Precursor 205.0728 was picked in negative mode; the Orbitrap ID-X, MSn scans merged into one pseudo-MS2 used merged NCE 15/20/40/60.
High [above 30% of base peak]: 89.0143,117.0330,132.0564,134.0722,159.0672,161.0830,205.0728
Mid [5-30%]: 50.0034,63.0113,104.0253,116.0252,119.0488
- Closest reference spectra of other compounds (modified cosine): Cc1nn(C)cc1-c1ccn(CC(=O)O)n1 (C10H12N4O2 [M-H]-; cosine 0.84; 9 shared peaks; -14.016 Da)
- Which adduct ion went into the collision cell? [M-H]-
- Which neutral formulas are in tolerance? C9H18OS2 (+0.8 ppm), C9H10N4O2 (-1.5 ppm)
- Which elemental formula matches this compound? C9H10N4O2
- Formula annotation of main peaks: 161.0830 C8H9N4-, 159.0672 C8H7N4-, 132.0564 C7H6N3-, 117.0330 C6H3N3-, 116.0252 C6H2N3-, 89.0143 C5HN2-, 63.0113 C4HN-, 50.0034 C3N-
- Can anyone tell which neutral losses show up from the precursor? CO2 (carbon dioxide) to 161.0830; CH2O2 (formic acid (or H2O + CO)) to 159.0672
- Structure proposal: Cn1cc(-c2ccn(CC(=O)O)n2)cn1
